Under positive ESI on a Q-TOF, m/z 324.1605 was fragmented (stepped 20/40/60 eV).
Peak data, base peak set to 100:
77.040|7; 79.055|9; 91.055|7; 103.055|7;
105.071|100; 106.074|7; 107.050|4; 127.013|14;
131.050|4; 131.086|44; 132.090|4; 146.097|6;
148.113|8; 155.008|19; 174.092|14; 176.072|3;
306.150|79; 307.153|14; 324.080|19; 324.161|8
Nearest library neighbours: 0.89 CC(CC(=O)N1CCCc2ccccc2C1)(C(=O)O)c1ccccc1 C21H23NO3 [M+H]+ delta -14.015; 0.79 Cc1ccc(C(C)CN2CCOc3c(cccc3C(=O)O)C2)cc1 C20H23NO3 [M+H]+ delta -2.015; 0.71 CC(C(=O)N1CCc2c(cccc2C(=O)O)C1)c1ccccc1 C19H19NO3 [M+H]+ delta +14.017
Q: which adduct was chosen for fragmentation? [M+H]+
Candidate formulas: C17H22FNO4 (-0.2 ppm), C20H21NO3 (+3.3 ppm), C18H18FN5 (-4.3 ppm), C12H25N3O5S (+5.4 ppm), C15H30ClNS2 (+7.4 ppm); 31 CHNOPSFCl formulas within 10 ppm
Formula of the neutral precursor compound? C20H21NO3
Precursor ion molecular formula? C20H22NO3+
What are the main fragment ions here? 306.150 C20H20NO2+; 131.086 C10H11+; 105.071 C8H9+
Which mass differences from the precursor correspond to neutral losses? H2O (water) to 306.150
Which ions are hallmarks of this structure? 91.055 = benzyl/tropylium, 77.040 = phenyl
Record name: 4-oxo-2-phenyl-4-(2,3,4,5-tetrahydro-1H-2-benzazepin-2-yl)butanoic acid
Q: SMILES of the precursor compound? O=C(O)C(CC(=O)N1CCCc2ccccc2C1)c1ccccc1
